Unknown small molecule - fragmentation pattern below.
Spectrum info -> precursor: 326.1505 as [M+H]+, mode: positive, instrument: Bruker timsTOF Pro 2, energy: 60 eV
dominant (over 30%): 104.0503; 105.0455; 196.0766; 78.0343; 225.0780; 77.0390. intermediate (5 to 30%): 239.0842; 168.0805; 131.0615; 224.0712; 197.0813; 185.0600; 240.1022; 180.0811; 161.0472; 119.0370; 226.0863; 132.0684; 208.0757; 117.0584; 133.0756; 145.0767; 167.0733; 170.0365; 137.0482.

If [M+H]+ is correct, the neutral compound is 326.1505 - 1.0073 = 325.1432 Da.
Within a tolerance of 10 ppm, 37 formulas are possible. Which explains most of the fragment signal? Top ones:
C11H19N9OS -0.3 ppm, 82%
C18H19N3O3 +1.8 ppm, 100%
C12H20N7O2P +5.0 ppm, 90%
C16H16FN7 -5.8 ppm, 95%
C11H16FN9O2 +6.5 ppm, 97%
Going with C18H19N3O3 here - most fragments fit it, +1.8 ppm off, RDBE 11.
Key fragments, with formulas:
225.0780 C14H11NO2+, loss of C4H9N2O
196.0766 C13H10NO+, loss of C5H10N2O2
105.0455 C6H5N2+, loss of C12H15NO3
104.0503 C7H6N+, loss of C11H14N2O3
78.0343 C5H4N+, loss of C13H16N2O3
Substructure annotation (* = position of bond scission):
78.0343 *c1cccnc1
Our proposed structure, CCN1C(=O)NC2CC1(c1cccnc1)Oc1c(OC)cccc12, matches the formula C18H19N3O3.
